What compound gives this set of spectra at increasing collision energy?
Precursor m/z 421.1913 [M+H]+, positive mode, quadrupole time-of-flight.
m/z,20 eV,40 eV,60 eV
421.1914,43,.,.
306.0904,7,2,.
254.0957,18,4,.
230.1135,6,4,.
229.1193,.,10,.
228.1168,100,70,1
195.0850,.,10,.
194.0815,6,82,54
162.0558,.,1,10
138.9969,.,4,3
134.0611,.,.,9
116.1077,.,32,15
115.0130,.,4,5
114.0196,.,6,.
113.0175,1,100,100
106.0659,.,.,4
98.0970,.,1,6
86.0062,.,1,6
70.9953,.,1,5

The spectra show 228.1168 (C10H18N3OS+) as the strongest signal at low energy, with 113.0175 (C4H5N2S+) taking its place at high energy.
FRAGMENTS: 254.0957 C11H16N3O2S+, 228.1168 C10H18N3OS+, 194.0815 C10H12NO3+, 116.1077 C6H14NO+, 113.0175 C4H5N2S+
FORMULA: C20H28N4O4S
SMILES: CCc1[nH]c(C(=O)Nc2nc(CN3CC(C)OC(C)C3)cs2)c(C)c1C(=O)OC
